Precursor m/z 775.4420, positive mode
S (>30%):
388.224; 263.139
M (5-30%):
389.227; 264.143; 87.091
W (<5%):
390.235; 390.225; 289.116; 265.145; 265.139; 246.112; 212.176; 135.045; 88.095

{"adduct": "[2M+H]+", "formula": "C21H29N3O4", "precursor_ion": "C42H59N6O8+", "fragments": "388.224 C21H30N3O4+; 263.139 C14H19N2O3+; 212.176 C11H22N3O+; 87.091 C4H11N2+", "name": "4-[3-(1,3-dioxaindan-5-yl)propanoyl]-N-cyclohexylpiperazine-1-carboxamide", "smiles": "O=C(CCc1ccc2c(c1)OCO2)N1CCN(C(=O)NC2CCCCC2)CC1", "instrument": "Bruker timsTOF Pro 2", "collision_energy": "20/40/60 eV combined", "ccs": "278.5"}
